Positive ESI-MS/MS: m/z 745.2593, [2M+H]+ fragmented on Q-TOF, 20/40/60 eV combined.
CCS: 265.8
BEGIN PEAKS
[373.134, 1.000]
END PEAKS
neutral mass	372.1256
formula	C18H20N4O3S
smiles	CC1CN(S(=O)(=O)c2cccc(-c3cn4cccnc4n3)c2)CC(C)O1
